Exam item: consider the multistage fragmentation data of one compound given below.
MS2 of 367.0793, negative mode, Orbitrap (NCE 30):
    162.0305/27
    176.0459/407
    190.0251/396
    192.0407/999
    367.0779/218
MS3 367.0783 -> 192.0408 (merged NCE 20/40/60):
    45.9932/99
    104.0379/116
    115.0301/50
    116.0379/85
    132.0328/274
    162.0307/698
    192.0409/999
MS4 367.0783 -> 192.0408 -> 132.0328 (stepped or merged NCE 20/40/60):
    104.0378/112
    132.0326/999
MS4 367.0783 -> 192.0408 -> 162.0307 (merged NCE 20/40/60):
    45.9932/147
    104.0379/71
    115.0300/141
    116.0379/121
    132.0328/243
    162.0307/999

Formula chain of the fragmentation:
C16H11N6O5- -(C8H5N3O2)-> C8H6N3O3- -(CH2NO2)-> C7H4N2O-
C16H11N6O5- -(C8H5N3O2)-> C8H6N3O3- -(CH2O)-> C7H4N3O2-
ADDUCT: [M-H]-
FORMULA: C16H12N6O5
CLASS: Organoheterocyclic compounds > Benzimidazoles
SMILES: O=[N+]([O-])c1ccc2nc(COCc3nc4ccc([N+](=O)[O-])cc4[nH]3)[nH]c2c1
